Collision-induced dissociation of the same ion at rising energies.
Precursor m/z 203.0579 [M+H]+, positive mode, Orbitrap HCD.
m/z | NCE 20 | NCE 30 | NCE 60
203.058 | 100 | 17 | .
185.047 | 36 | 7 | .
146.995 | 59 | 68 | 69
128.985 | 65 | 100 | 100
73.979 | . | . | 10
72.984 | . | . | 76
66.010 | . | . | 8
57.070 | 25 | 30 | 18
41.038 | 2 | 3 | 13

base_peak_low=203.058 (C8H12ClN2O2+); base_peak_high=128.985 (C4H2ClN2O+)
Fragments	185.047 C8H10ClN2O+, 146.995 C4H4ClN2O2+, 128.985 C4H2ClN2O+, 57.070 C4H9+, 41.038 C3H5+
Formula	C8H11ClN2O2
Smiles	CCC(C)n1cc(Cl)c(C(=O)O)n1
